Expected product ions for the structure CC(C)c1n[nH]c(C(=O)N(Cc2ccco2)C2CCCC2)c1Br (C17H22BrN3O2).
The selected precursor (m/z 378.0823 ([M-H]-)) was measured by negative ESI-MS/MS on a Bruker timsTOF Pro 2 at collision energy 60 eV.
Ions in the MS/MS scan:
Dominant:
78.9190 [Br-], 186.9888 [C6H8BrN2-]
Intermediate:
117.9297, 171.9647 [C5H5BrN2-]
Minor:
97.0285
